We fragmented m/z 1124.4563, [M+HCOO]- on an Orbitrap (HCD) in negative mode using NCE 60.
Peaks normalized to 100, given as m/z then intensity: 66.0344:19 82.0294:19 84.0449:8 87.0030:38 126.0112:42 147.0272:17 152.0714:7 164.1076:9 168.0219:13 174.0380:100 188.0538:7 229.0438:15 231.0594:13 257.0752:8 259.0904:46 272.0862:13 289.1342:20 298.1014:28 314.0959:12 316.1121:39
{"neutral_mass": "1079.4593", "precursor_ion": "C58H71ClN7O12S-", "fragments": "298.1014 C16H16N3OS-; 259.0904 C14H15N2OS-; 126.0112 C6H5ClN-; 82.0294 C4H4NO-; 66.0344 C4H4N-", "formula": "C57H70ClN7O10S", "rdbe": "26", "groups": "amide; alcohol; aniline nitrogen; benzene ring; pyrrolidine; thiazole; aryl chloride", "smiles": "C(=O)(C(NC(=O)COCCOCCOCCOCCNC(=O)c1ccc(-c2ccc3c(c2)C(Nc2ccc(Cl)cc2)CC(C)N3C(C)=O)cc1)C(C)(C)C)N1CC(O)CC1C(=O)NCc1ccc(-c2scnc2C)cc1", "name": "MZP-55"}
